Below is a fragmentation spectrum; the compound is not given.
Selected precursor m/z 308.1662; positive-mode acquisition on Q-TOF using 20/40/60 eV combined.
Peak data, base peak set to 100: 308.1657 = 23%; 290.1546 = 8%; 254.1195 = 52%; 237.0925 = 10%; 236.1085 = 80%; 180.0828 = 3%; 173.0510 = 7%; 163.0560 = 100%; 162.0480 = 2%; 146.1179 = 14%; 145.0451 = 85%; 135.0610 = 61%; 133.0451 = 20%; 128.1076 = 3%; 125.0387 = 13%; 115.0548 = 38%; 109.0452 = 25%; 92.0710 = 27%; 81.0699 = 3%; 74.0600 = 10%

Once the [M+H]+ adduct is accounted for, M = 308.1662 - 1.0073 = 307.1589 Da.
Note: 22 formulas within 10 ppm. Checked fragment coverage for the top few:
C17H22FNO3 +1.8 ppm, 96%
C7H20F3N7O3 +3.1 ppm, 59%
C11H23FN5O2P +5.2 ppm, 48%
Chosen: C17H22FNO3. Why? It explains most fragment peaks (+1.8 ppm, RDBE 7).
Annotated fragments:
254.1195 C13H17FNO3+, loss of C4H6
236.1085 C13H15FNO2+, loss of C4H8O
163.0560 C10H8FO+, loss of C7H15NO2
145.0451 C10H6F+, loss of C7H17NO3
135.0610 C9H8F+, loss of C8H15NO3
133.0451 C9H6F+, loss of C8H17NO3
115.0548 C9H7+, loss of C8H16FNO3
109.0452 C7H6F+, loss of C10H17NO3; fluorobenzyl
92.0710 C3H10NO2+, loss of C14H13FO
The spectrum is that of N-[3-(cyclopropylmethoxy)-2-hydroxypropyl]-2-(3-fluorophenyl)cyclopropane-1-carboxamide, C17H22FNO3, SMILES c1ccc(C2CC2C(=O)NCC(O)COCC2CC2)cc1F.
